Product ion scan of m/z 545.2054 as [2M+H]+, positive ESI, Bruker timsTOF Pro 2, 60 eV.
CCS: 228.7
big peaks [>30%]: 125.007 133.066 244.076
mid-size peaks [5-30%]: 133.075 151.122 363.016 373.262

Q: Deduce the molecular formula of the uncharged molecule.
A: C15H16N2OS
Q: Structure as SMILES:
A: Cc1ccsc1C(=O)Nc1ccc2c(c1)CNCC2
